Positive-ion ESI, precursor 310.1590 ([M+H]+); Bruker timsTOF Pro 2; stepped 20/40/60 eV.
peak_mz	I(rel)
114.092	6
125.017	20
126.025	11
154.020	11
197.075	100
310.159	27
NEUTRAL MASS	309.1511
PRECURSOR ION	C15H24N3O2S+
FRAGMENTS	197.075 C9H13N2OS+, 126.025 C5H6N2S+, 125.017 C5H5N2S+
FORMULA	C15H23N3O2S
RDBE	6
GROUPS	urea; morpholine; pyrrolidine; thiazole
SMILES	Cc1nc(CC(C)C)c(NC(=O)N2C3CCC2COC3)s1
